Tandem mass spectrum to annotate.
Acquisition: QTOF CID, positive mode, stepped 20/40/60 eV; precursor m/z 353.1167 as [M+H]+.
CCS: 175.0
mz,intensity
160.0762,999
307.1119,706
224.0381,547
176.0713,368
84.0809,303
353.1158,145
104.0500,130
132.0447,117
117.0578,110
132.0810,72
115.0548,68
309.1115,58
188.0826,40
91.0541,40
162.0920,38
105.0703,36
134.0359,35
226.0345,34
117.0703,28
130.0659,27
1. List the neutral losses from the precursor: CH2O2 (formic acid (or H2O + CO)) to 307.1119
2. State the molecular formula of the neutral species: C16H20N2O5S
3. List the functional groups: carboxylic acid; lactam; sulfonamide; benzene ring; pyrrolidine
4. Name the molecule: rac-(2R,5R)-5-methyl-1-[4-(2-oxopyrrolidin-1-yl)benzenesulfonyl]pyrrolidine-2-carboxylic acid
5. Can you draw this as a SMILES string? CC1CCC(C(=O)O)N1S(=O)(=O)c1ccc(N2CCCC2=O)cc1
